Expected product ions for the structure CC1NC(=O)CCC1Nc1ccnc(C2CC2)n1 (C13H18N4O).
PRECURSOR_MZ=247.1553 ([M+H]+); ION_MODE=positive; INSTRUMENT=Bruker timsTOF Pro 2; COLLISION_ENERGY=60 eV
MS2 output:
strong (>30%): 119.0613 136.0872
medium (5-30%): 68.0496 69.0455 79.0297 80.0501 84.0812 92.0492 93.0452 94.0396 105.0452 117.0464 134.0728 147.0928
weak (<5%): 94.0783 112.0765
